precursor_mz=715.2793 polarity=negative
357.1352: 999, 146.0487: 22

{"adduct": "[2M-H]-", "neutral_mass": "358.1430", "formula": "C21H18N4O2", "instrument": "Bruker timsTOF Pro 2", "collision_energy": "stepped 20/40/60 eV", "ccs": "276.8"}
